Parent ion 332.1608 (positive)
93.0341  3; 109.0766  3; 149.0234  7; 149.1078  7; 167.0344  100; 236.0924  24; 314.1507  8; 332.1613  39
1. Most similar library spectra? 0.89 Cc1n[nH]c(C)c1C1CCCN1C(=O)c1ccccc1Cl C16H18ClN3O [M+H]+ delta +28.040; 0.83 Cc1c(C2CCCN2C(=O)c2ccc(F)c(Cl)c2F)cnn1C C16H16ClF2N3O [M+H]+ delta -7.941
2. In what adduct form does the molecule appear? [M+H]+
3. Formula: C17H21N3O4
4. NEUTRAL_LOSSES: H2O (water) to 314.1507
5. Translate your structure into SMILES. CCc1oc(C(=O)N2CCCC2c2cnn(C)c2C)cc1C(=O)O
6. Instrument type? Bruker timsTOF Pro 2
7. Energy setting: stepped 20/40/60 eV
8. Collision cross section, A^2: 187.9
